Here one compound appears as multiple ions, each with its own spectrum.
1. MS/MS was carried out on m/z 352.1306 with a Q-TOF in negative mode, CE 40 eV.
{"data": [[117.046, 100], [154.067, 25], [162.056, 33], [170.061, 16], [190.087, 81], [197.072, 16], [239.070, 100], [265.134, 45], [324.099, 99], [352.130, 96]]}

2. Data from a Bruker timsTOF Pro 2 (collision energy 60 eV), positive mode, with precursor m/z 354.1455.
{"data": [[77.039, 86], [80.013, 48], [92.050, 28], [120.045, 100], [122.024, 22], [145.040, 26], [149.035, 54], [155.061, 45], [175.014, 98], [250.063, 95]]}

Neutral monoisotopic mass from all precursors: 353.1379 from 352.1306 as [M-H]-, 353.1382 from 354.1455 as [M+H]+.
Q: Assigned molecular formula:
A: C19H19N3O4
Q: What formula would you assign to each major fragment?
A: from the [M-H]- precursor, 324.099 C17H14N3O4-, 197.072 C12H9N2O-
Q: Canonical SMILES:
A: Cc1oc2[nH]c(=O)n(-c3ccccc3)c(=O)c2c1C(=O)NCC1CCC1
Q: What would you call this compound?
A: N-(cyclobutylmethyl)-6-methyl-2,4-dioxo-3-phenyl-1H,2H,3H,4H-furo[2,3-d]pyrimidine-5-carboxamide
